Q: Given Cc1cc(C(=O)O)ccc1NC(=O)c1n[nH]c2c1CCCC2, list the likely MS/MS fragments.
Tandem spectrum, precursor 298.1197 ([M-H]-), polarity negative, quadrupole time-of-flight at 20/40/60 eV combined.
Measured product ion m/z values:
93.046|2%; 106.067|16%; 119.061|5%; 121.077|17%; 132.046|7%; 150.056|7%; 211.125|15%; 254.130|46%; 255.115|11%; 298.120|100%
